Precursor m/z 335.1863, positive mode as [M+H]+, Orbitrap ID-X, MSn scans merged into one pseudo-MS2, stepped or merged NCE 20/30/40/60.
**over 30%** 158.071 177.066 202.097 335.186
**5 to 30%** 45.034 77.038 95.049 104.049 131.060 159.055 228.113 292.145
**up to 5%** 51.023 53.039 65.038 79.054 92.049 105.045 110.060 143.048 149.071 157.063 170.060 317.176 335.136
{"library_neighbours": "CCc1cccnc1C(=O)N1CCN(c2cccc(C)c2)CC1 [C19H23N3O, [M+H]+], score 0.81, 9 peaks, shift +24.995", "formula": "C20H22N4O", "precursor_ion": "C20H23N4O+", "smiles": "Cc1ccc2nc(C(=O)N3CCN(c4ccccc4C)CC3)cn2c1", "name": "1-{6-METHYLIMIDAZO[1,2-A]PYRIDINE-2-CARBONYL}-4-(2-METHYLPHENYL)PIPERAZINE"}
